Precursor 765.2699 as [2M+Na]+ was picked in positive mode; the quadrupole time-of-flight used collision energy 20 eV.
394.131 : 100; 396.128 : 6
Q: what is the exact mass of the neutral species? 371.1401
Best-fit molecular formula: C20H22ClN3O2
